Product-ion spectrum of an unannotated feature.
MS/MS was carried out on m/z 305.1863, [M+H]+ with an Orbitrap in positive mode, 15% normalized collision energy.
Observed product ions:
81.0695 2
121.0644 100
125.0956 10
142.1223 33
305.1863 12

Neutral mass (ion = [M+H]+): 305.1863 - 1.0073 = 304.1790 Da.
Against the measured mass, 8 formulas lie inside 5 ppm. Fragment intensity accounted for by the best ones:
C17H24N2O3 +1.1 ppm, 100%
C10H24N8OS -1.2 ppm, 100%
C14H25FN2O4 -2.7 ppm, 31%
C12H25ClN6O +3.9 ppm, 31%
C11H25N6O2P +4.5 ppm, 100%
Equal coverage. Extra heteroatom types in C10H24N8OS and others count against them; C17H24N2O3 stands (+1.1 ppm, RDBE 7).
Subformula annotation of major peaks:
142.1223 C8H16NO+, loss of C9H9NO2
125.0956 C8H13O+, loss of C9H12N2O2
121.0644 C8H9O+, loss of C9H16N2O2; methoxybenzyl
Q: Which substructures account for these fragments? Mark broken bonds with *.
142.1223 *NC1CCC12CCOCC2
125.0956 *C1CCC12CCOCC2
121.0644 *Cc1ccc(OC)cc1
Record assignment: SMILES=COc1ccc(CNC(=O)NC2CCC23CCOCC3)cc1; formula=C17H24N2O3
